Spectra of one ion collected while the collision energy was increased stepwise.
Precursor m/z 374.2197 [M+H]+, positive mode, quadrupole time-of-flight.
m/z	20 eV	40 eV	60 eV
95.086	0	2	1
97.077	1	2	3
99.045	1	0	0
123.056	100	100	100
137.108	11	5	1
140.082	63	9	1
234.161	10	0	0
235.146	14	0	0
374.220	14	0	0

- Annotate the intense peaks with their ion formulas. 140.082 C6H10N3O+, 137.108 C8H13N2+, 123.056 C6H7N2O+
- Formula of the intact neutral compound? C19H27N5O3
- Suggested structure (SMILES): Cc1c(C(=O)NC2(c3noc(C4CCOC4)n3)CCCCCC2)cnn1C
